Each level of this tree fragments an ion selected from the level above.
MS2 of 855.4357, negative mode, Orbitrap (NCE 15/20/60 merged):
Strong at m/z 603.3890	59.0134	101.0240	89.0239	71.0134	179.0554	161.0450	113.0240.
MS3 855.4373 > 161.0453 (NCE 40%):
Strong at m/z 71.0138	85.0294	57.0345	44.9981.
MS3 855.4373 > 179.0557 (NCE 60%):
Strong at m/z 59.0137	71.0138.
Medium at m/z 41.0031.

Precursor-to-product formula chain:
C43H67O17- -(C37H58O12)-> C6H9O5-
C43H67O17- -(C37H56O11)-> C6H11O6-
ADDUCT: [M+HCOO]-
FORMULA: C42H66O15
SMILES: CC1CCC2(C(=O)OC3OC(CO)C(O)C(O)C3O)CCC3(C(=O)O)C(=CCC4C5(C)CCC(OC6OC(CO)C(O)C(O)C6O)C(C)(C)C5CCC43C)C2C1C
MAIN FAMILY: Rubiaceae
